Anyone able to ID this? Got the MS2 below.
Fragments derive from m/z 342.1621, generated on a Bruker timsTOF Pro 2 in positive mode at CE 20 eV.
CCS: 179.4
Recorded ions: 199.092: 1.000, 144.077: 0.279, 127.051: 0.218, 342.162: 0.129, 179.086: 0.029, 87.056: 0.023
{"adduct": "[M+H]+", "formula": "C19H20FN3O2", "smiles": "O=C(CNC(Cc1ccccc1)c1ccccc1F)N1CCNC1=O", "name": "1-(2-{[1-(2-fluorophenyl)-2-phenylethyl]amino}acetyl)imidazolidin-2-one"}
